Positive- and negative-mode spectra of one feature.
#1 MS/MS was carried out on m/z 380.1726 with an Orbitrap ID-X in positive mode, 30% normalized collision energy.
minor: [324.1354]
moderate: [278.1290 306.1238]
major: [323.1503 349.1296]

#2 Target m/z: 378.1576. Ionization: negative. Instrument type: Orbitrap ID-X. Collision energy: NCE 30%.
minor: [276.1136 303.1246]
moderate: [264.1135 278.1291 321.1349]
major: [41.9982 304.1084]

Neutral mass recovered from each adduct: 379.1653 from 380.1726 as [M+H]+, 379.1649 from 378.1576 as [M-H]-.
Candidate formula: C20H21N5O3
Which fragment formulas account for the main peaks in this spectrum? from the [M+H]+ precursor, 349.1296 C19H17N4O3+, 323.1503 C18H19N4O2+, 306.1238 C18H16N3O2+, 278.1290 C17H16N3O+
Annotated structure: CNC(=O)NC(=O)Cn1c2c(c(=O)n3nc(-c4cccc(C)c4)cc13)CCC2
